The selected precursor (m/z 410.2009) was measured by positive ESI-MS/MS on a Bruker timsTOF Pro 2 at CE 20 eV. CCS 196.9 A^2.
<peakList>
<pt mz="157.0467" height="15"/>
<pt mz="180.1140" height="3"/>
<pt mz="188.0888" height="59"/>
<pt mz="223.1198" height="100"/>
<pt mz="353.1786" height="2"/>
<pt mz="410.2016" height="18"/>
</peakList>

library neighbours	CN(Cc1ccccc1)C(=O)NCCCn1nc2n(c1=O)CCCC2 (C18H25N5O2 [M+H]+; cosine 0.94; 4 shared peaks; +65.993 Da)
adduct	[M+H]+
candidate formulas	C19H25F2N5O3 (+2.6 ppm), C15H30F3NO8 (+3.1 ppm), C10H29ClFN9O5 (-6.8 ppm); 91 CHNOPSFCl formulas within 10 ppm
formula	C19H25F2N5O3
smiles	CN(Cc1ccc(OC(F)F)cc1)C(=O)NCCCn1nc2n(c1=O)CCCC2
